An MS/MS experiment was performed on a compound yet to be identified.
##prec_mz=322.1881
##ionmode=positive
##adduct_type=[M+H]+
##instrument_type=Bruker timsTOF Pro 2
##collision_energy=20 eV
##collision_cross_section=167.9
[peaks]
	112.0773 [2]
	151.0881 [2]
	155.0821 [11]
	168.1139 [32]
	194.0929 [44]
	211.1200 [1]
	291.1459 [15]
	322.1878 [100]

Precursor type [M+H]+; M(neutral) = 322.1881 - 1.0073 = 321.1808 Da.
10 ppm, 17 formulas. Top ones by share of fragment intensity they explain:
C15H23N5O3 +2.3 ppm, 100%
C10H24ClN9O +4.9 ppm, 100%
C10H21F2N9O -9.0 ppm, 100%
Tied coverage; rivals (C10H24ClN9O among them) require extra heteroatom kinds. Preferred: C15H23N5O3, +2.3 ppm, RDBE 7.
Formulas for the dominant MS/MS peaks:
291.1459 C14H19N4O3+, loss of methylamine (CH5N)
194.0929 C9H12N3O2+, loss of C6H12N2O
168.1139 C8H14N3O+, loss of C7H10N2O2
155.0821 C7H11N2O2+, loss of C8H13N3O
Which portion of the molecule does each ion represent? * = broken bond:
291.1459 *CC(CCC(*)=O)NC(=O)N1CCC(c2nc(C)no2)CC1
194.0929 *C(=O)N1CCC(c2nc(C)no2)CC1
168.1139 *N1CCC(c2nc(C)no2)CC1
155.0821 *C(=O)NC1CCC(=O)N(C)C1
All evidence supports C15H23N5O3 with the connectivity Cc1noc(C2CCN(C(=O)NC3CCC(=O)N(C)C3)CC2)n1.
